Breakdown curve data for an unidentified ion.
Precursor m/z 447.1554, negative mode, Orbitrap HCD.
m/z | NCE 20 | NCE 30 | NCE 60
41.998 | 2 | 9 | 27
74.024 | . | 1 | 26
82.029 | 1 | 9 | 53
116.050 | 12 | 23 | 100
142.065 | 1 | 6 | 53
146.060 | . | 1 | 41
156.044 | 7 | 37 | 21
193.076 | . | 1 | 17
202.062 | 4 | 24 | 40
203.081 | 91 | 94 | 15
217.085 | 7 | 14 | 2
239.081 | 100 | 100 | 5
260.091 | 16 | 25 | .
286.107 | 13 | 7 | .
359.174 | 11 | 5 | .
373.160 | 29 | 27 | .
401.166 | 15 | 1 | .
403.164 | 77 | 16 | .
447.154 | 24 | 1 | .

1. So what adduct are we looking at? [M-H]-
2. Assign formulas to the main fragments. 403.164 C24H23N2O4-; 359.174 C23H23N2O2-; 286.107 C16H16NO4-; 260.091 C14H14NO4-; 217.085 C13H13O3-; 203.081 C11H11N2O2-; 202.062 C12H10O3-; 193.076 C13H9N2-
3. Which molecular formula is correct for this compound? C25H24N2O6
4. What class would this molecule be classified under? Organic acids and derivatives / Carboxylic acids and derivatives
5. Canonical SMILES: c1(CC(=O)NC(Cc2c[nH]c3ccccc23)C(=O)O)c(C)c2c(OC)cc(C)cc2oc1=O
6. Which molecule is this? EiM07-29535
